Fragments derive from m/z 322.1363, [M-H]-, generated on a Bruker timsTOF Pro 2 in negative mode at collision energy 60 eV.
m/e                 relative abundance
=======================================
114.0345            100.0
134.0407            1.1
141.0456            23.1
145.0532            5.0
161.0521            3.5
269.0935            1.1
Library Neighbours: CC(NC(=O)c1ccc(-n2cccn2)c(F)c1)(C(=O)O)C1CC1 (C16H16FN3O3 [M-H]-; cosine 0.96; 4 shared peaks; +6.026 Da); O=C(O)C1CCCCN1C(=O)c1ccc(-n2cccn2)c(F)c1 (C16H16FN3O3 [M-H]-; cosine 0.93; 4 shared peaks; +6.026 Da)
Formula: C19H18FN3O
Smiles: CCc1cccc(C)c1NC(=O)c1ccc(-n2cccn2)c(F)c1
